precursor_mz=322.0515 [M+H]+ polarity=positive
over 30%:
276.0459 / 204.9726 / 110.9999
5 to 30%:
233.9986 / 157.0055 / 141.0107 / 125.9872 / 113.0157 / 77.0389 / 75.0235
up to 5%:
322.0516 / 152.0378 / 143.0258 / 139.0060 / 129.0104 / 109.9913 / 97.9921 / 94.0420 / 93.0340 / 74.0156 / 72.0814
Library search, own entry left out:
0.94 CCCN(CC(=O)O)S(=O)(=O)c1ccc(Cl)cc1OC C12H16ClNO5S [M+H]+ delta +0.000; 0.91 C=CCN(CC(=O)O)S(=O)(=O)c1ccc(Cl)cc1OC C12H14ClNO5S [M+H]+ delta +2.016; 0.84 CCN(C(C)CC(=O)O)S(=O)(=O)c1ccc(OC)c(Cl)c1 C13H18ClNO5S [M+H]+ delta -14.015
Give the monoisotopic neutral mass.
321.0438
Which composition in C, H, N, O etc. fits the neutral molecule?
C12H16ClNO5S
Annotate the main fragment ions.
276.0459 C11H15ClNO3S+, 204.9726 C7H6ClO3S+, 110.9999 C6H4Cl+
Structure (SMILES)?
CCCN(CC(=O)O)S(=O)(=O)c1cc(Cl)ccc1OC
MS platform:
Bruker timsTOF Pro 2
Energy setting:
20/40/60 eV combined
Collision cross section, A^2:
161.9
